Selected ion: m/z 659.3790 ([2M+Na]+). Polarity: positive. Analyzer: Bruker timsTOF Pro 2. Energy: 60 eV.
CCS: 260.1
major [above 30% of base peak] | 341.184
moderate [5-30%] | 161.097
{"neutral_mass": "318.1943", "formula": "C18H26N2O3", "rdbe": "7", "smiles": "COc1ccc(C(NC(=O)NCC2CCCOC2)C2CC2)cc1"}
